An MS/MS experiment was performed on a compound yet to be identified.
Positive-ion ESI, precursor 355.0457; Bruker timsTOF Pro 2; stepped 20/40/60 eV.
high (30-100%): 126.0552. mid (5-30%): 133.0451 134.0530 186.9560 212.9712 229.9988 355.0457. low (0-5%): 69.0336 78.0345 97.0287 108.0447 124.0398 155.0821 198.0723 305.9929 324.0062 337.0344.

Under [M+H]+, neutral M equals 355.0457 - 1.0073 = 354.0384 Da.
The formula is C15H16BrFN2O2 (+1.4 ppm, RDBE 8).
Main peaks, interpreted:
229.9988 C9H10BrFN+, loss of C6H7NO2
212.9712 C9H7BrF+, loss of C6H10N2O2
134.0530 C9H7F+, loss of C6H10BrN2O2
133.0451 C9H6F+, loss of C6H11BrN2O2
126.0552 C6H8NO2+, loss of C9H9BrFN
Rough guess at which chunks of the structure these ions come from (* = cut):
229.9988 *NC1CC1c1ccc(Br)c(F)c1
212.9712 *C1CC1c1ccc(Br)c(F)c1
134.0530 *c1ccc(C2CC2*)cc1F
133.0451 *c1ccc(C2CC2*)cc1F
Taken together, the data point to N1-[(1R,2S)-2-(4-bromo-3-fluorophenyl)cyclopropyl]-N'1-methylcyclopropane-1,1-dicarboxamide (C15H16BrFN2O2; CNC(=O)C1(C(=O)NC2CC2c2ccc(Br)c(F)c2)CC1).
